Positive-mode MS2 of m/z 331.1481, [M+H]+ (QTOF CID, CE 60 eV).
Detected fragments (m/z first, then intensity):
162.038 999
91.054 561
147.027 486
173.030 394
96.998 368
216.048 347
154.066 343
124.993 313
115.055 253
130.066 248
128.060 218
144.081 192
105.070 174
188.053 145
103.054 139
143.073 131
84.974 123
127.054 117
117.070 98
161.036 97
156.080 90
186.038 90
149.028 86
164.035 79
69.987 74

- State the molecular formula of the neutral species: C18H22N2O2S
- Which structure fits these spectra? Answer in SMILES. CC1CN(C(=O)c2csc(CCc3ccccc3)n2)C(C)CO1
- Which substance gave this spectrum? 2,5-dimethyl-4-[2-(2-phenylethyl)-1,3-thiazole-4-carbonyl]morpholine
